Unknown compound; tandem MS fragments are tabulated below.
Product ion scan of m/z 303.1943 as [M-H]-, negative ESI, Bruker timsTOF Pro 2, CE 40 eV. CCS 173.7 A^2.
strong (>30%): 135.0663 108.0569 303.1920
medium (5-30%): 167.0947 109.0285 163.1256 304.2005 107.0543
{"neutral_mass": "304.2012", "precursor_ion": "C15H23N6O-", "fragments": "167.0947 C7H11N4O-, 163.1256 C10H15N2-, 108.0569 C5H6N3-", "formula": "C15H24N6O", "rdbe": "7", "groups": "methoxy, tertiary amine, pyrrolidine, pyrazole", "smiles": "COC1CN(Cc2cnn(CC(C)C)c2)CC1c1c[nH]nn1", "name": "4-[(3S,4S)-4-methoxy-1-{[1-(2-methylpropyl)-1H-pyrazol-4-yl]methyl}pyrrolidin-3-yl]-1H-1,2,3-triazole"}
